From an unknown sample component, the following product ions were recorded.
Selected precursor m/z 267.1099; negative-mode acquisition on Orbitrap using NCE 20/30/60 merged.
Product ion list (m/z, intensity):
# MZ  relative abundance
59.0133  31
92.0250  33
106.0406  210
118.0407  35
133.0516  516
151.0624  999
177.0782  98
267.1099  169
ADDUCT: [M-H]-
FORMULA: C11H16N4O4
SMILES: c12ncn(C3CC(O)C(CO)O3)c1NC=NCC2O
NAME: pentostatin
MAIN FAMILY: Streptomycetaceae
